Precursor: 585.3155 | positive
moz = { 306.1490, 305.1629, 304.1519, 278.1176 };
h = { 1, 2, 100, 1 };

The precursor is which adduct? [2M+Na]+. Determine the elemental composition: C15H23NO4. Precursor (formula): C30H46N2NaO8+. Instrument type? Bruker timsTOF Pro 2. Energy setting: 40 eV. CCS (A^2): 234.5.
